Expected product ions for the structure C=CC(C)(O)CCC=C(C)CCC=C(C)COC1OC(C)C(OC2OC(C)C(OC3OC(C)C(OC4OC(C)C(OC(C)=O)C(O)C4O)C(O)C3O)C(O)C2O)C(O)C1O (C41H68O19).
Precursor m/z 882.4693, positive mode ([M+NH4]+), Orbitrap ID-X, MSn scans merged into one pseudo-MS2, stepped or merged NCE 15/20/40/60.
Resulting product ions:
strong (>30%): 71.0489 [C4H7O+] 83.0490 [C5H7O+] 85.0283 [C4H5O2+] 111.0440 [C6H7O2+] 129.0545 [C6H9O3+] 189.0759 [C8H13O5+] 203.1796 [C15H23+] 239.0917 [C12H15O5+] 293.1233 [C12H21O8+] 317.1232 [C14H21O8+] 335.1335 [C14H23O9+] 349.2371 [C21H33O4+]
medium (5-30%): 43.0179 [C2H3O+] 95.0854 [C7H11+] 105.0698 [C8H9+] 109.1011 [C8H13+] 147.0651 [C6H11O4+] 147.1168 [C11H15+] 171.0654 [C8H11O4+] 257.1020 [C12H17O6+]
